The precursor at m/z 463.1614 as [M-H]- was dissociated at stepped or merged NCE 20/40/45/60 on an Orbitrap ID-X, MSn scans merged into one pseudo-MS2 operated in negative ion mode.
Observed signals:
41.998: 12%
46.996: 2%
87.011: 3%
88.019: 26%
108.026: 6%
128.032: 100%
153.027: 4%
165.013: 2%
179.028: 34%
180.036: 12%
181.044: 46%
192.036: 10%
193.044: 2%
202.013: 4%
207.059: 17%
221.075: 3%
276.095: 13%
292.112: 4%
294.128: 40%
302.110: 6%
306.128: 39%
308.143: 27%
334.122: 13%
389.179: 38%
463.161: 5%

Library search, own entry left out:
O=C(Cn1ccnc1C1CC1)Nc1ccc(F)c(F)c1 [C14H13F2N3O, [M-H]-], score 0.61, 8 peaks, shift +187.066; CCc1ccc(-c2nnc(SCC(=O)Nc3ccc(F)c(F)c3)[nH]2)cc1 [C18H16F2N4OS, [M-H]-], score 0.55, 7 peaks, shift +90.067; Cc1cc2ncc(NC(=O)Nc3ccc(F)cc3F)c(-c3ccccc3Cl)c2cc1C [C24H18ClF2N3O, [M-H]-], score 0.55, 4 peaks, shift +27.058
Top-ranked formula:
C22H26F2N4O3S
Which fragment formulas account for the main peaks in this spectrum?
294.128 C14H20N3O2S-; 181.044 C8H9N2OS-; 128.032 C6H4F2N-
The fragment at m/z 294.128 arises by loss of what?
C8H5F2NO
SMILES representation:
O=C(CSc1nc(=O)n(CCN2CCOCC2)c2c1CCCC2)Nc1ccc(F)c(F)c1
